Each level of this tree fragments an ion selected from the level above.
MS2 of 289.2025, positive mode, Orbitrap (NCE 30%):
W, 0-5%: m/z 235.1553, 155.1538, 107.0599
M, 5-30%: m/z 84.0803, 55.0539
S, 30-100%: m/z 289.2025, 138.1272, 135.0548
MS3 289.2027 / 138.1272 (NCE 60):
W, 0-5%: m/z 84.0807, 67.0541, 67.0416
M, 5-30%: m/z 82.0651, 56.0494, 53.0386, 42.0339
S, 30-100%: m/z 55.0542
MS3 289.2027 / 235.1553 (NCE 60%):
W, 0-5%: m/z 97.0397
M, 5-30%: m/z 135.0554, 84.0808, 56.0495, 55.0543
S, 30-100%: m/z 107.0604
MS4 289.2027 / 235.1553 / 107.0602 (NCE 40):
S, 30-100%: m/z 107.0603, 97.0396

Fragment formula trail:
C16H25N4O+, minus C7H9N3O gives C9H16N+
C16H25N4O+, minus C4H6 gives C12H19N4O+, minus C6H12N2O gives C6H7N2+
ADDUCT	[M+H]+
FORMULA	C16H24N4O
SMILES	c1(CCC(=O)NC2CCN(CC3CC3)CC2)cnccn1
